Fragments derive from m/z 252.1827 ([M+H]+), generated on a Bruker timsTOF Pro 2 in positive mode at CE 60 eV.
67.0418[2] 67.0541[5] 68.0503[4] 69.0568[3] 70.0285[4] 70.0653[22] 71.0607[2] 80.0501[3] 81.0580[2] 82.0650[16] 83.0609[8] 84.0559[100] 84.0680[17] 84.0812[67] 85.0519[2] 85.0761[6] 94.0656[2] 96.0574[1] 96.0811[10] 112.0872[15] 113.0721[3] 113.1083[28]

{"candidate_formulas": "C12H21N5O (+3.2 ppm), C10H26N3O2P (-3.3 ppm), C11H25NO5 (+8.6 ppm); 5 CHNOPSFCl formulas within 10 ppm", "formula": "C12H21N5O", "fragments": "113.1083 C6H13N2+; 84.0812 C5H10N+; 84.0680 C4H8N2+; 84.0559 C3H6N3+; 70.0653 C4H8N+", "smiles": "CCC1C(=O)NCCN1Cc1c(C)nnn1CC"}
